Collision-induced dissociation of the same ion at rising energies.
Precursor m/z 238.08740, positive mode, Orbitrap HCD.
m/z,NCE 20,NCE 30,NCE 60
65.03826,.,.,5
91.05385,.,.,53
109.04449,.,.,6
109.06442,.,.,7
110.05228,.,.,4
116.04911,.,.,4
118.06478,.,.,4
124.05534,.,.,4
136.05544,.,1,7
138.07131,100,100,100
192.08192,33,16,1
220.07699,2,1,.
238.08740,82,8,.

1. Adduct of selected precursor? [M+H]+
2. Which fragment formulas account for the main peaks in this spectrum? 192.08192 C11H11FNO+; 138.07131 C8H9FN+; 91.05385 C7H7+
3. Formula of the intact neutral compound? C12H12FNO3
4. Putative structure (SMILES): Cc1ccc(N2CC(C(=O)O)CC2=O)c(F)c1
